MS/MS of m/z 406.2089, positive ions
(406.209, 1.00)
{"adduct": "[M+Na]+", "candidate_formulas": "C17H29F4N3O2 (+0.2 ppm), C15H34N3O6P (+3.0 ppm), C22H29N3O3 (-3.2 ppm), C13H31FN7O3P (-3.5 ppm); 23 CHNOPSFCl formulas within 5 ppm", "formula": "C22H29N3O3", "instrument": "Orbitrap ID-X", "collision_energy": "merged NCE 15/20/60"}
